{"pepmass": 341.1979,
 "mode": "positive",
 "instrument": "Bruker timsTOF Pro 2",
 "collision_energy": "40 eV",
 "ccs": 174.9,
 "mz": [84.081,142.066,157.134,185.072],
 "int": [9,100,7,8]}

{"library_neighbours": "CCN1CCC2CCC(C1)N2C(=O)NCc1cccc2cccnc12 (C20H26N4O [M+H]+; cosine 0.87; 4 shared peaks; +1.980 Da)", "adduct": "[M+H]+", "candidate_formulas": "C19H24N4O2 (+2.1 ppm), C18H28O6 (+6.0 ppm), C14H30FN2O4P (-6.2 ppm), C24H24N2 (-9.8 ppm); 39 CHNOPSFCl formulas within 10 ppm", "formula": "C19H24N4O2", "smiles": "N(C)(C(C)=O)C1CCN(C(=O)NCc2cccc3cccnc23)CC1"}
